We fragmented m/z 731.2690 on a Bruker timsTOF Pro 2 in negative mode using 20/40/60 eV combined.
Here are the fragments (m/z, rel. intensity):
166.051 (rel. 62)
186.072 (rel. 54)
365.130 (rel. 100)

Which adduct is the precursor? [2M-H]-
Determine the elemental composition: C21H19FN2O3
What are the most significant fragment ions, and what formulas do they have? 186.072 C12H9FN-, 166.051 C8H8NO3-
What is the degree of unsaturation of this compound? 13
What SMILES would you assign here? COc1ccc(C(=O)N2CC=C(c3c[nH]c4cc(F)ccc34)CC2)c(O)c1
